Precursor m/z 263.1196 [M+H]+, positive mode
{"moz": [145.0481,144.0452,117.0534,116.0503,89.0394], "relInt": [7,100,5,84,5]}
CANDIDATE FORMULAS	C14H15FN2O2 (+2.2 ppm), C12H20FO3P (-4.1 ppm), C17H14N2O (+6.5 ppm), C9H15F5N2O (+7.1 ppm), C9H18N4O3S (+9.0 ppm); 17 CHNOPSFCl formulas within 10 ppm
FORMULA	C14H15FN2O2
FRAGMENTS	144.0452 C6H7FNO2+, 116.0503 C5H7FNO+, 89.0394 C4H6FO+
SMILES	O=C(c1ccc2cc[nH]c2c1)N1CC(F)CC1CO
INSTRUMENT	Bruker timsTOF Pro 2
COLLISION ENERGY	40 eV
CCS	158.9
